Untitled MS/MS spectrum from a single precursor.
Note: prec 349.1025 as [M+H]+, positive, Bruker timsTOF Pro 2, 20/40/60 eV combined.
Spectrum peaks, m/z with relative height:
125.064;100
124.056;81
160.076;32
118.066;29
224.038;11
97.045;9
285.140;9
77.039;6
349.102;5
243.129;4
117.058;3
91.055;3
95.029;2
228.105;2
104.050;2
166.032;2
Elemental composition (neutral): C17H17FN2O3S
Identify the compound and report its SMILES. CC(=O)N1CCc2ccc(S(=O)(=O)Nc3ccc(F)cc3C)cc21
